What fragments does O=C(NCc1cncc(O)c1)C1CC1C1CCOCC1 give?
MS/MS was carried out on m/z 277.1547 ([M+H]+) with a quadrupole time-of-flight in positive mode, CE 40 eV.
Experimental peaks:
{"mz": [79.0543,80.0500,81.0704,91.0543,96.0448,97.0654,108.0450,109.0653,123.0558,125.0716,151.0512,179.0824],
 "intensity": [97,74,64,74,50,44,999,102,154,398,46,79],
 "annotation": ["C6H7+","C5H6N+","C6H9+","C7H7+","C5H6NO+","C6H9O+","C6H6NO+","C7H9O+","C6H7N2O+","C6H9N2O+","C7H7N2O2+","C9H11N2O2+"]}
Ion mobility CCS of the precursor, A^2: 165.8
